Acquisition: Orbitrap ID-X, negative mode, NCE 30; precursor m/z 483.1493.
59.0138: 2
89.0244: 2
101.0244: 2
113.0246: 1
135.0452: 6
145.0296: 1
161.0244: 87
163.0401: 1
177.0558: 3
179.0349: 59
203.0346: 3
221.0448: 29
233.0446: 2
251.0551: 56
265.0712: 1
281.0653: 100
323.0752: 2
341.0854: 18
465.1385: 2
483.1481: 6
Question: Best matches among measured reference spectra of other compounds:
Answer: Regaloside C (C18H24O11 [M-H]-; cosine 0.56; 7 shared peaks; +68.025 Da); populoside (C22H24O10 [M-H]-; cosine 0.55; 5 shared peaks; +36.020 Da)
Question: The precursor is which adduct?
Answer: [M-H]-
Question: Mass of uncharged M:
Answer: 484.1581
Question: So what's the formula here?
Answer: C22H28O12
Question: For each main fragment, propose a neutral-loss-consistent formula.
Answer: 281.0653 C13H13O7-; 179.0349 C9H7O4-; 161.0244 C9H5O3-
Question: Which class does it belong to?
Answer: Cinnamic acids and derivatives / Hydroxycinnamic acids and derivatives
Question: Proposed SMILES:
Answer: CC(COC1OC(COC(=O)C=Cc2ccc(O)c(O)c2)C(O)C(O)C1O)C1(O)COC(=O)C1
